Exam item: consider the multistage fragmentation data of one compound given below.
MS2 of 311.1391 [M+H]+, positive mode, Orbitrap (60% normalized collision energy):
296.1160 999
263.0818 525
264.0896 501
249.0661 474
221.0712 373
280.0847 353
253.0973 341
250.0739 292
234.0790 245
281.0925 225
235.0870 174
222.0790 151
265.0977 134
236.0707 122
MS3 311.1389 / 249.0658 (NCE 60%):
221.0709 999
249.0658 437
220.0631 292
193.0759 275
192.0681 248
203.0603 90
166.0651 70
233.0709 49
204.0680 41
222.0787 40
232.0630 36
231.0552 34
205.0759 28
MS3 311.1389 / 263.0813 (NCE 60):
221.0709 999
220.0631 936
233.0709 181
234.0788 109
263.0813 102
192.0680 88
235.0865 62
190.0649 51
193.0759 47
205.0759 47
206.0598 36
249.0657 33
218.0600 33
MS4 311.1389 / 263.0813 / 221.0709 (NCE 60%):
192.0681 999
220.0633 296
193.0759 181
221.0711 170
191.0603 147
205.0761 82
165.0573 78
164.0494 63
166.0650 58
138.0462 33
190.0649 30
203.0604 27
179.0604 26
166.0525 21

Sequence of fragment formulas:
C18H19N2O3+, minus C3H10O gives C15H9N2O2+
C18H19N2O3+, minus C2H8O gives C16H11N2O2+, minus C2H2O gives C14H9N2O+
Formula: C18H18N2O3
Smiles: COc1ccc(-c2ccnc3c(OC)ccc(N)c23)cc1OC
